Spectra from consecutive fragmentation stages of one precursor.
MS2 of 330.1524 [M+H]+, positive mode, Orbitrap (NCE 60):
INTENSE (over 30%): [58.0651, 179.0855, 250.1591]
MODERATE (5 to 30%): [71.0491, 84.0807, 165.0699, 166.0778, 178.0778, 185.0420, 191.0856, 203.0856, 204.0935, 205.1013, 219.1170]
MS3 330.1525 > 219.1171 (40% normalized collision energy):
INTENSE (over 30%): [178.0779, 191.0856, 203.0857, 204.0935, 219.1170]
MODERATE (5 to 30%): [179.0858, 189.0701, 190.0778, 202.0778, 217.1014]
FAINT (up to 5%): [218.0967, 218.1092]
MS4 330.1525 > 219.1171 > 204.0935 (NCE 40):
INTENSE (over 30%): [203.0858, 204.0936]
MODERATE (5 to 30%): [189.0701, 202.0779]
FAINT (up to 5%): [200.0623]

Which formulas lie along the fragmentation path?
C19H24NO2S+ -(C2H9NO2S)-> C17H15+ -(CH3)-> C16H12+
1. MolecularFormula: C19H23NO2S
2. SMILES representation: CN(C)CCCC1c2ccccc2-c2ccccc2CS1(=O)=O
